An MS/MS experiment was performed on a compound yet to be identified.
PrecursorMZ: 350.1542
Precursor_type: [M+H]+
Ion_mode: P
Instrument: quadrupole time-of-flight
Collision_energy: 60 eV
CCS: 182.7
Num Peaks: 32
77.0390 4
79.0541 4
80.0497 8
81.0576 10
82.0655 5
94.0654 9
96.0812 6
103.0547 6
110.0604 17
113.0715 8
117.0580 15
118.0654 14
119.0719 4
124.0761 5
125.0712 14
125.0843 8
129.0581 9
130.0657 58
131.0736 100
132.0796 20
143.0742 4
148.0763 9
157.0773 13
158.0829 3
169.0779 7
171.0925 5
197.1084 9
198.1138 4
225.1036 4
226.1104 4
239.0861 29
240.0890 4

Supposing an [M+H]+ ion, M works out to 350.1542 - 1.0073 = 349.1469 Da.
Of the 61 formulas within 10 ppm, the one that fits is C17H23N3O3S (+2.6 ppm, RDBE 8).
Candidate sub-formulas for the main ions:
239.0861 C11H15N2O2S+, loss of C6H9NO
131.0736 C9H9N+, loss of C8H15N2O3S
130.0657 C9H8N+, loss of C8H16N2O3S
117.0580 C8H7N+, loss of C9H17N2O3S
110.0604 C6H8NO+, loss of C11H16N2O2S
Cleavage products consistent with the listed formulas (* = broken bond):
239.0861 *CN1CCc2ccc(S(=O)(=O)NCC)cc21
131.0736 *CN1CCc2ccc(*)cc21
130.0657 *CN1CCc2ccc(*)cc21
117.0580 *c1ccc2c(c1)N(*)CC2
Confirmed: CCNS(=O)(=O)c1ccc2c(c1)N(Cc1ncc(C(C)C)o1)CC2 (C17H23N3O3S).
Other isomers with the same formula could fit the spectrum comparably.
